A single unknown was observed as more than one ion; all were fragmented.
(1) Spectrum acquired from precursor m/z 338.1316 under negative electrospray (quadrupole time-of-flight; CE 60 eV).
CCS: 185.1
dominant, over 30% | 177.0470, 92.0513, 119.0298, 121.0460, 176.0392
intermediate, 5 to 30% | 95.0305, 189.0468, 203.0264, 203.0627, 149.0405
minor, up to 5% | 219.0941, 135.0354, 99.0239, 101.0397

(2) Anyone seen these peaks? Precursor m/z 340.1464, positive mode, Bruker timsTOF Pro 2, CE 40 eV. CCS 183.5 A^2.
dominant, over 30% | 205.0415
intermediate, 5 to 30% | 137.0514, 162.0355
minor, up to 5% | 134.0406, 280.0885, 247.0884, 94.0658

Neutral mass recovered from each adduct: 339.1389 from 338.1316 as [M-H]-; 339.1391 from 340.1464 as [M+H]+.
Neutral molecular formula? C19H18FN3O2
Q: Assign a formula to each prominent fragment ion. from the [M-H]- precursor, 203.0264 C10H4FN2O2-; 189.0468 C10H6FN2O-; 177.0470 C9H6FN2O-; 176.0392 C9H5FN2O-; 95.0305 C6H4F-
Structure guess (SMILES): CC(C)n1[nH]c(-c2ccc(F)cc2)c(C(=O)Nc2ccccc2)c1=O
